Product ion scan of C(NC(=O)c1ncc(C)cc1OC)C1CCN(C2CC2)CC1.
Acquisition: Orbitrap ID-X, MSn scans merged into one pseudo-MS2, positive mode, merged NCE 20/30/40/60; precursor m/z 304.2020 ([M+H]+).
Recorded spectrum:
strong (>30%): 138.1276 [C9H16N+] 304.2022 [C17H26N3O2+]
medium (5-30%): 65.0385 [C5H5+] 91.0541 [C7H7+] 92.0493 [C6H6N+] 117.0572 161.0709 [C9H9N2O+]
weak (<5%): 109.0885 [C7H11N+] 118.0650 144.1383 286.1914 [C17H24N3O+]
